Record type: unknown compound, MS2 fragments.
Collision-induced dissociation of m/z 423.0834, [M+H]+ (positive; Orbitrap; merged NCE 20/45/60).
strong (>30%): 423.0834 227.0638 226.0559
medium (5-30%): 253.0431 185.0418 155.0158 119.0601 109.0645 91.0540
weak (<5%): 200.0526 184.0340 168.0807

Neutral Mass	422.0759
Precursor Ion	C22H19N2O3S2+
Formula	C22H18N2O3S2
Rdbe	15
Groups	amide; benzene ring; thiazole
Smiles	Cc1ccc(S(=O)(=O)CC(=O)Nc2nc(-c3ccc4ccccc4c3)cs2)cc1
